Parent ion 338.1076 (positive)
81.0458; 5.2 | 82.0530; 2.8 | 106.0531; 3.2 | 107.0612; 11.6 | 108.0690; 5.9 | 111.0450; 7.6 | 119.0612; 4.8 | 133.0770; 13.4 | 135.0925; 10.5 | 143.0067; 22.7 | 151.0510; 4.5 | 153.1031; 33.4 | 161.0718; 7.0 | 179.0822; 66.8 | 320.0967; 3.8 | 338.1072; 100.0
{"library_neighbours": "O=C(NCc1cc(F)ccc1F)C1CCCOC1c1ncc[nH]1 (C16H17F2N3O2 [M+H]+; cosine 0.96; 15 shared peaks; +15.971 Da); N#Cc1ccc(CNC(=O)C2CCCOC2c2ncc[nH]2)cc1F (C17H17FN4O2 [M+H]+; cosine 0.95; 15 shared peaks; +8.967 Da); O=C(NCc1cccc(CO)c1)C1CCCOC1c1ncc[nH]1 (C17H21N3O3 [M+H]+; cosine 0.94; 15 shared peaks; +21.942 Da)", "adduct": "[M+H]+", "formula": "C16H17ClFN3O2", "smiles": "c1(Cl)cccc(F)c1CNC(=O)C1CCCOC1c1ncc[nH]1", "instrument": "Bruker timsTOF Pro 2", "collision_energy": "stepped 20/40/60 eV", "ccs": "175.8"}
